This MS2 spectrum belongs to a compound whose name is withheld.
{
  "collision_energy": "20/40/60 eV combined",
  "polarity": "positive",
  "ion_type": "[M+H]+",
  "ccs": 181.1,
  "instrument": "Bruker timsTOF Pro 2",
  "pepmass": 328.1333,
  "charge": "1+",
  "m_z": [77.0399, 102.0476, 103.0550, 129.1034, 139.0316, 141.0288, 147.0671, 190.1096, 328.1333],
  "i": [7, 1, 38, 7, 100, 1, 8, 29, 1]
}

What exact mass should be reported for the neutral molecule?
327.1251
Formula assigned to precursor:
C17H19ClN5+
Which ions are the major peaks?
147.0671 C7H7N4+; 139.0316 C8H8Cl+; 103.0550 C8H7+
Annotate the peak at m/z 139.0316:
C8H8Cl+
Single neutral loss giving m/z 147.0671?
C10H12ClN
Are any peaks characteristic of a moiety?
77.0399 = phenyl
Molecular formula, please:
C17H18ClN5
Count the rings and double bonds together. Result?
11
Groups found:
tertiary amine, aniline nitrogen, nitrile, benzene ring, piperazine, aryl chloride
Translate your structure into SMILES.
c1cc(C(C)N2CCN(c3nccnc3C#N)CC2)ccc1Cl
